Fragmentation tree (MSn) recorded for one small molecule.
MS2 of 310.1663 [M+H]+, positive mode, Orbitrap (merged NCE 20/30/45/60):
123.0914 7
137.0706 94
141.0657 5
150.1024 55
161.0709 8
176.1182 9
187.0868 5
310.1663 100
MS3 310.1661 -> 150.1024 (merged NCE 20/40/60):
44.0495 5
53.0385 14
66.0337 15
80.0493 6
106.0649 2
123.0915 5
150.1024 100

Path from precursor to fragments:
C17H20N5O+ -(C9H8N2O)-> C8H12N3+
Formula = C17H19N5O
Smiles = Cc1nn(C)c(C)c1C(=O)N1CC(n2cnc3ccccc32)C1
